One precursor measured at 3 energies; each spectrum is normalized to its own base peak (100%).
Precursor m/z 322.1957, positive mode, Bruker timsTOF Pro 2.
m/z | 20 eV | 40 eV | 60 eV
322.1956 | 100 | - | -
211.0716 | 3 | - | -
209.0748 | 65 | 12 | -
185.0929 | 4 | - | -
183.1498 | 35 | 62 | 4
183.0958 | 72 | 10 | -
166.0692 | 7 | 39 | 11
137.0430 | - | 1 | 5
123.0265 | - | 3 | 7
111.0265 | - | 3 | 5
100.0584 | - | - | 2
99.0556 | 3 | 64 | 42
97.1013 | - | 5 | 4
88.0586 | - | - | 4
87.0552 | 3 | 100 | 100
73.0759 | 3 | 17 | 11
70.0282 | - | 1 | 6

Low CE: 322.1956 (C17H28N3OS+) most intense. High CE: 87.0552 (C3H7N2O+) most intense.
ADDUCT	[M+H]+
FRAGMENTS	209.0748 C10H13N2OS+; 183.1498 C10H19N2O+; 183.0958 C9H15N2S+; 166.0692 C9H12NS+; 99.0556 C4H7N2O+; 87.0552 C3H7N2O+; 73.0759 C3H9N2+
FORMULA	C17H27N3OS
SMILES	CC1CCC(NC(=O)NCCN2CCc3sccc3C2)CC1
